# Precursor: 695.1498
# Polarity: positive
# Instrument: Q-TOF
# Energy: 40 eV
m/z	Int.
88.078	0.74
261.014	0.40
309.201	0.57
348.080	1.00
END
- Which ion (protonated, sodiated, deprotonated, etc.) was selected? [2M+H]+
- Predicted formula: C13H18ClN3O4S
- Fragmentation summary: 88.078 C4H10NO+
- What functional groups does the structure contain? amide; methoxy; aniline nitrogen; sulfonamide; benzene ring; aryl chloride
- Elucidated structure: COC1CN(S(=O)(=O)Nc2ccc(C(=O)N(C)C)c(Cl)c2)C1
